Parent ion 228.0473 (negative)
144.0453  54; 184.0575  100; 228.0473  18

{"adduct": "[M-H]-", "formula": "C10H9F2NO3", "smiles": "CC(=O)Nc1ccccc1C(F)(F)C(=O)O", "instrument": "Orbitrap ID-X", "collision_energy": "NCE 15"}
